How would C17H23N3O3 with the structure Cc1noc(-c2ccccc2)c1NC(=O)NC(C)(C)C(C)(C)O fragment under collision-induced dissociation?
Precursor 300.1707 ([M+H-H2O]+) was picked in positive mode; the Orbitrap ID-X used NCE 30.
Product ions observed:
Mz:55.054, abundance:7, annotation:C4H7+ | Mz:83.085, abundance:34, annotation:C6H11+ | Mz:100.112, abundance:85, annotation:C6H14N+ | Mz:105.033, abundance:17 | Mz:106.065, abundance:3, annotation:C7H8N+ | Mz:130.064, abundance:3, annotation:C9H8N+ | Mz:134.060, abundance:100 | Mz:158.059, abundance:4, annotation:C10H8NO+ | Mz:175.087, abundance:3, annotation:C10H11N2O+ | Mz:177.065, abundance:4 | Mz:201.066, abundance:2, annotation:C11H9N2O2+ | Mz:218.092, abundance:13, annotation:C11H12N3O2+ | Mz:300.171, abundance:12, annotation:C17H22N3O2+
